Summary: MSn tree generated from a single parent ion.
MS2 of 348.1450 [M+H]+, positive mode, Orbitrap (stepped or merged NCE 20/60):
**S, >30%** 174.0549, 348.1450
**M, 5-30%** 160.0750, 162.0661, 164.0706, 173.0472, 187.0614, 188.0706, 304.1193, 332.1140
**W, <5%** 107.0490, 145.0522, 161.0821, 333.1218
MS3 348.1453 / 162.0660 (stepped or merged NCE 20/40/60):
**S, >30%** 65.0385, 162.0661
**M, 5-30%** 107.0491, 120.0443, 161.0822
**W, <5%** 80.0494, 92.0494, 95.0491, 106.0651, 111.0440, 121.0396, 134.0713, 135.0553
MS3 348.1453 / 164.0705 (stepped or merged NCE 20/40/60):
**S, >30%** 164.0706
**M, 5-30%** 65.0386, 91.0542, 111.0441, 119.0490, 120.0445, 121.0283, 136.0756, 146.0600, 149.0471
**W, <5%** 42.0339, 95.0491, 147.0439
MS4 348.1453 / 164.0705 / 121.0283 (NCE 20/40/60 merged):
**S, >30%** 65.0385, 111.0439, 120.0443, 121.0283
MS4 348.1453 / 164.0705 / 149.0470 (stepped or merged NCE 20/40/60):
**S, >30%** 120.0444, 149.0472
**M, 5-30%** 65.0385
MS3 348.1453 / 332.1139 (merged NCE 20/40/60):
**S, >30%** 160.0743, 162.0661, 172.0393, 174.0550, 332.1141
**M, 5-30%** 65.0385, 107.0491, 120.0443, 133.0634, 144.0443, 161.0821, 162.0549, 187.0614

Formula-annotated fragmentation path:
C19H18N5O2+, minus CH4 gives C18H14N5O2+
1. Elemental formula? C19H17N5O2
2. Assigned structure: CC1(C)C(=O)Nc2ccc(C(=O)Nc3ccc(-n4cnnc4)cc3)cc21
3. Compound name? 3,3-dimethyl-2-oxo-N-[4-(4H-1,2,4-triazol-4-yl)phenyl]-2,3-dihydro-1H-indole-5-carboxamide
